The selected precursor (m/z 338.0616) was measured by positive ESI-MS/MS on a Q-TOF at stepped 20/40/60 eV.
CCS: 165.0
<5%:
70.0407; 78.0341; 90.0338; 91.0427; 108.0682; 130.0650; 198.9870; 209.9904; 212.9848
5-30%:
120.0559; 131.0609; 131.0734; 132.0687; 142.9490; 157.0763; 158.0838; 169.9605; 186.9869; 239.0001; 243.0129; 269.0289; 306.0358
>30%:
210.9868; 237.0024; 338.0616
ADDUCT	[M+H]+
FORMULA	C13H16BrN5O
FRAGMENTS	269.0289 C11H14BrN2O+; 243.0129 C9H12BrN2O+; 237.0024 C10H10BrN2+; 210.9868 C8H8BrN2+; 169.9605 C6H5BrN+; 158.0838 C10H10N2+; 132.0687 C8H8N2+; 120.0559 C6H6N3+
SMILES	COC1CC(c2ncn[nH]2)N(c2ccc(Br)c(C)n2)C1
NAME	3-bromo-6-[(2S,4R)-4-methoxy-2-(1H-1,2,4-triazol-5-yl)pyrrolidin-1-yl]-2-methylpyridine
